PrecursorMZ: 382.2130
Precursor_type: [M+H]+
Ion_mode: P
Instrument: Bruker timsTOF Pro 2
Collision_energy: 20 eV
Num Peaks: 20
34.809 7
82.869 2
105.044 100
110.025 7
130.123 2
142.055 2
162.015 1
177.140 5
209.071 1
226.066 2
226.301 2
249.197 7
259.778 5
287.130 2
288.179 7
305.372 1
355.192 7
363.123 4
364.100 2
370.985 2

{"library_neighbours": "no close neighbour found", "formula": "C22H27N3O3", "fragments": "355.192 C20H25N3O3+, 177.140 C11H17N2+", "smiles": "O=C(NCc1ccc(CN2CCC(O)CC2)cc1)NC1COc2ccccc21", "name": "3-(2,3-dihydro-1-benzofuran-3-yl)-1-({4-[(4-hydroxypiperidin-1-yl)methyl]phenyl}methyl)urea"}
